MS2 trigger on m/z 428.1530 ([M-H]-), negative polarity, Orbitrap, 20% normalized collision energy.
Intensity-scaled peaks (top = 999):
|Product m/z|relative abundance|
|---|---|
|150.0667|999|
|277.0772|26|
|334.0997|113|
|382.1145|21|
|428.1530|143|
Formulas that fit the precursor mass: C12H27ClF3N5O6 (+0.2 ppm), C24H20FN5O2 (+0.4 ppm), C14H27N3O12 (+1.9 ppm), C14H29FN5O5PS (-1.9 ppm), C18H30F3NO3S2 (-3.8 ppm); 83 CHNOPSFCl formulas within 5 ppm. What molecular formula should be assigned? C24H20FN5O2. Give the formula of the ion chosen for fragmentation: C24H19FN5O2-. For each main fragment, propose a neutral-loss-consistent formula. 334.0997 C19H13FN3O2-; 150.0667 C7H8N3O-. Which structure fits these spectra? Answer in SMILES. O=C(Cc1cn(-c2ccccc2)nc1-c1ccc(F)cc1)NCC(=O)Nc1cccnc1.
